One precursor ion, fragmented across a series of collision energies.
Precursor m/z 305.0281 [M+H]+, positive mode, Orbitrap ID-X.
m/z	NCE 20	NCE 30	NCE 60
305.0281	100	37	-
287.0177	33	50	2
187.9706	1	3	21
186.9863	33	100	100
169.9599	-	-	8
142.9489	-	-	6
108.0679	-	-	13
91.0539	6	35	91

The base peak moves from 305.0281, C14H14BrN2O+, at the lowest energy to 186.9863, C6H8BrN2+, at the highest.
{"formula": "C14H13BrN2O", "smiles": "Cc1nc(NC(=O)Cc2ccccc2)ccc1Br", "name": "N-(5-bromo-6-methylpyridin-2-yl)-2-phenylacetamide"}
